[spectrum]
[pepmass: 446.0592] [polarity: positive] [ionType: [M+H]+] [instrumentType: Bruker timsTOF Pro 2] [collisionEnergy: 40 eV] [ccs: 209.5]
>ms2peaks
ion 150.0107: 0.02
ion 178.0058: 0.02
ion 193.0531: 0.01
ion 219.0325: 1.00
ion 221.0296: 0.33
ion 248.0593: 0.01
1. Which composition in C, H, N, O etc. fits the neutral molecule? C20H14Cl2FN5O2
2. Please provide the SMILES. Cc1nn(-c2ccc(Cl)cc2)cc1C(=O)NCc1noc(-c2ccc(Cl)cc2F)n1
